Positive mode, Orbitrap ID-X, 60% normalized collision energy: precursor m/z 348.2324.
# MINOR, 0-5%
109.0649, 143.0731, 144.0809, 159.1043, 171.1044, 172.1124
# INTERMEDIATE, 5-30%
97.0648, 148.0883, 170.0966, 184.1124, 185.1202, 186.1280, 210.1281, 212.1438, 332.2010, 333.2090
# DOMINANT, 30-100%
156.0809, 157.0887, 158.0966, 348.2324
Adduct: [M+H]+
Formula: C24H29NO
Smiles: CC12CCC(=O)C=C1CCC1C2CCC2(C)C(c3cccnc3)=CCC12
